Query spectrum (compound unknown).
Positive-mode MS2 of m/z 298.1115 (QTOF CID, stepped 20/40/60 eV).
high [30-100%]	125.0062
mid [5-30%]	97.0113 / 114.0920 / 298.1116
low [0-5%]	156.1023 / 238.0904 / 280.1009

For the [M+H]+ case the neutral comes to 298.1115 - 1.0073 = 297.1042 Da.
The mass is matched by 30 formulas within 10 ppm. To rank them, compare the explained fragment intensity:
C14H19NO4S +2.5 ppm, 100%
C8H20N5O3PS +6.0 ppm, 100%
C12H16FN5OS -5.8 ppm, 99%
C9H17F2N5O2S -9.7 ppm, 99%
Equal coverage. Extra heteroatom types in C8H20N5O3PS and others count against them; C14H19NO4S stands (+2.5 ppm, RDBE 6).
What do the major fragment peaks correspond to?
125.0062 C6H5OS+, loss of C8H15NO3
114.0920 C6H12NO+, loss of C8H8O3S
97.0113 C5H5S+, loss of C9H15NO4
Identified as 3-[1-(5-methylthiophen-2-yl)-N-[(oxolan-2-yl)methyl]formamido]propanoic acid (C14H19NO4S); SMILES: C(=O)(c1ccc(C)s1)N(CCC(=O)O)CC1CCCO1
